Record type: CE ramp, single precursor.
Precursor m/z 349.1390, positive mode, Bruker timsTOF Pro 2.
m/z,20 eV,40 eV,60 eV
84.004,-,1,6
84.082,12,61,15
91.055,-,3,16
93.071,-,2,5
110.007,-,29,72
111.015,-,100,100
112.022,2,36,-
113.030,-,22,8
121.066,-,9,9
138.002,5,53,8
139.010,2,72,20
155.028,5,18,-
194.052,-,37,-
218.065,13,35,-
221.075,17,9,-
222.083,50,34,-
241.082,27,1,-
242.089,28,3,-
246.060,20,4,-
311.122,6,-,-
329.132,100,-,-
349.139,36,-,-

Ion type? [M+H]+
Main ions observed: 329.132 C18H21N2O2S+, 246.060 C13H12NO2S+, 242.089 C11H15FN2OS+, 241.082 C11H14FN2OS+, 112.022 C5H6NS+, 84.082 C5H10N+
What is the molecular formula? C18H21FN2O2S
Give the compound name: N-{[1-(fluoromethyl)cyclopropyl]methyl}-2-{2-[(4-methylphenoxy)methyl]-1,3-thiazol-4-yl}acetamide
Resolved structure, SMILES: Cc1ccc(OCc2nc(CC(=O)NCC3(CF)CC3)cs2)cc1
